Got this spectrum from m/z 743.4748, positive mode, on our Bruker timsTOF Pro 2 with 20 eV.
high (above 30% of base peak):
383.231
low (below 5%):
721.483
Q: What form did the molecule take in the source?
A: [2M+Na]+
Q: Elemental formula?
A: C21H32N2O3
Q: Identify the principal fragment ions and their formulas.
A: 383.231 C21H32N2NaO3+
